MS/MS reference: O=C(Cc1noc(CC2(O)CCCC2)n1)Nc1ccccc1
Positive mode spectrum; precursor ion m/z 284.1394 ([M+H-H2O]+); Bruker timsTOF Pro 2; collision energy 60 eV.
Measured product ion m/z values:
mz:77.0388 int:1000 = C6H5+
mz:78.0347 int:63
mz:79.0550 int:437 = C6H7+
mz:81.0701 int:235 = C6H9+
mz:92.0492 int:93 = C6H6N+
mz:93.0580 int:164 = C6H7N+
mz:94.0657 int:740 = C6H8N+
mz:104.0495 int:233 = C7H6N+
mz:107.0494 int:110
mz:117.0577 int:95 = C8H7N+
mz:131.0602 int:216 = C8H7N2+
mz:132.0459 int:135 = C8H6NO+
